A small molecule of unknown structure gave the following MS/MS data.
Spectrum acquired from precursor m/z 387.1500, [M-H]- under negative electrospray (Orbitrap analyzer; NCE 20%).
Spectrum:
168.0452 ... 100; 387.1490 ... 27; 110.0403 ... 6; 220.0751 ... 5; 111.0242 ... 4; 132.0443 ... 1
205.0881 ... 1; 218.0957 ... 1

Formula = C24H21FN2O2
Smiles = c1(OCC(=O)NCC(c2ccccc2)c2c[nH]c3ccccc23)ccc(F)cc1
